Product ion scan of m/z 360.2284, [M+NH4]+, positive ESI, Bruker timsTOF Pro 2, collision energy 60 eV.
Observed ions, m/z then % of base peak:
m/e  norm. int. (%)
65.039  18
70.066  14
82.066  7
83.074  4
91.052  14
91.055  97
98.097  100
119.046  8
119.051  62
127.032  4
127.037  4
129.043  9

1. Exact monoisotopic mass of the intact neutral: 342.1943
2. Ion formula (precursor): C20H30N3O3+
3. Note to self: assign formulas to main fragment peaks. 119.051 C8H7O+, 98.097 C6H12N+, 91.055 C7H7+
4. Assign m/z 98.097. C6H12N+
5. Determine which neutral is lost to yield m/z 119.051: C12H23N3O2
6. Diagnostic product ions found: 91.055 = benzyl/tropylium
7. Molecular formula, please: C20H26N2O3
8. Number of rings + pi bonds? 9
9. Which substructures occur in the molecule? amide; lactam; phenol; benzene ring; piperidine
10. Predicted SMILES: O=C(C1CCc2cccc(O)c21)N1CCC(N2CCCCC2=O)CC1
